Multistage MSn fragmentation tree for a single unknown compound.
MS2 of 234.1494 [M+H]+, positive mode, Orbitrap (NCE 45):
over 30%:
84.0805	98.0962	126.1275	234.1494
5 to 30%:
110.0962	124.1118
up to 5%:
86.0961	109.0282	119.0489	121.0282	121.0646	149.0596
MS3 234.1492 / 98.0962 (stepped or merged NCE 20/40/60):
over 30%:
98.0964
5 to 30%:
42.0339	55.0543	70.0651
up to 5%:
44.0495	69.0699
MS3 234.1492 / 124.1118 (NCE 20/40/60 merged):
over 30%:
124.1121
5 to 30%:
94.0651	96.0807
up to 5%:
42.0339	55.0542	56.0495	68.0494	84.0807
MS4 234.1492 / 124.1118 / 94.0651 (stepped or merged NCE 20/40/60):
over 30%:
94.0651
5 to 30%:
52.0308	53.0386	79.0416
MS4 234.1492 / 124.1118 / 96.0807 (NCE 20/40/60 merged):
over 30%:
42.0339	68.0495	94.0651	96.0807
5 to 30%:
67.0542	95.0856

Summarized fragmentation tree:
C14H20NO2+, minus C8H8O2 gives C6H12N+
C14H20NO2+, minus C6H6O2 gives C8H14N+, minus C2H6 gives C6H8N+
C14H20NO2+, minus C6H6O2 gives C8H14N+, minus C2H4 gives C6H10N+
Question: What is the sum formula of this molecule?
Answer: C14H19NO2
Question: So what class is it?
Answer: Benzodioxanes / Benzo-1,4-dioxanes
Question: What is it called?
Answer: Piperoxan
Question: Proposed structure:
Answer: c1ccc2c(c1)OCC(CN1CCCCC1)O2
